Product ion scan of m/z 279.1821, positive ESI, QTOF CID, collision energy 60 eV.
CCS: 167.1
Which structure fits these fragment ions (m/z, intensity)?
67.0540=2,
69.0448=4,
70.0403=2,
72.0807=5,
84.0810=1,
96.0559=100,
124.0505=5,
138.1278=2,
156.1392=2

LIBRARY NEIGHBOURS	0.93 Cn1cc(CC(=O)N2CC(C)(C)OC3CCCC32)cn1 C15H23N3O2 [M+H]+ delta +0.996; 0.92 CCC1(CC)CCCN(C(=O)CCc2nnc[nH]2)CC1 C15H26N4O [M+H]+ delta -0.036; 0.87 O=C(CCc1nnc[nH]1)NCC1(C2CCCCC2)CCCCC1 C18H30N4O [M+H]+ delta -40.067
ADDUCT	[M+H]+
CANDIDATE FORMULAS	C14H22N4O2 (+2.0 ppm), C11H23FN4O3 (-2.1 ppm), C14H30OS2 (+3.7 ppm), C12H27N2O3P (-4.0 ppm), C13H26O6 (+6.8 ppm); 7 CHNOPSFCl formulas within 10 ppm
FORMULA	C14H22N4O2
RDBE	6
GROUPS	amide, morpholine
SMILES	CC1(C)CN(C(=O)CCc2nnc[nH]2)C2CCCC2O1
